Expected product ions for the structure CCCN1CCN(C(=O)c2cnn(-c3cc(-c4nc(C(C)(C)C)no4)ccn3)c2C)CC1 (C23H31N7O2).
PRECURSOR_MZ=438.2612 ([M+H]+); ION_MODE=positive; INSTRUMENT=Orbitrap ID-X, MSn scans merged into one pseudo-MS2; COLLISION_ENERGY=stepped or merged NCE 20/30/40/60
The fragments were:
mass/charge, Relative
51.023, 6
66.034, 6
75.023, 5
103.029, 7
118.040, 8
122.024, 18
129.045, 6
146.035, 5
156.055, 16
164.045, 13
184.050, 10
185.058, 12
212.045, 5
213.041, 6
254.067, 100
310.130, 26
